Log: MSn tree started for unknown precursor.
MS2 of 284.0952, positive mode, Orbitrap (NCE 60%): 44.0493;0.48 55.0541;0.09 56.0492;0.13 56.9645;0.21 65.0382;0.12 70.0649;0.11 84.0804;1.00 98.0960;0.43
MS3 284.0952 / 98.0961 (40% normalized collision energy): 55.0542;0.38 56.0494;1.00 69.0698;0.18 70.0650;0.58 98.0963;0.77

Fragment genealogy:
C13H18NO4S+, minus C7H6O4S gives C6H12N+
Adduct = [M+H]+
Formula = C13H17NO4S
Smiles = CC1CCCN(S(=O)(=O)c2ccc(C(=O)O)cc2)C1
